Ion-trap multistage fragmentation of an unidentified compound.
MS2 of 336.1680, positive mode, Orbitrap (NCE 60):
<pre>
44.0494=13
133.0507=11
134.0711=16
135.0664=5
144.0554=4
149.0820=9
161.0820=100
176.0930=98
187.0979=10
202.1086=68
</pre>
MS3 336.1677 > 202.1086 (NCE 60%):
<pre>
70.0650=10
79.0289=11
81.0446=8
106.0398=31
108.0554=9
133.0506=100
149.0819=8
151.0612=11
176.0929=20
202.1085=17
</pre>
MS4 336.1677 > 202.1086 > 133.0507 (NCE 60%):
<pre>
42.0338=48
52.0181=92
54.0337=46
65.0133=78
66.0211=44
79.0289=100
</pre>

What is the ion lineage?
C16H18N9+ -(C6H6N4)-> C10H12N5+ -(C4H7N)-> C6H5N4+
1. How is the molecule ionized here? [M+H]+
2. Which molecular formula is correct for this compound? C16H17N9
3. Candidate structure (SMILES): Cn1cnc2c(N3CCN(c4ncnc5cc[nH]c45)CC3)ncnc21
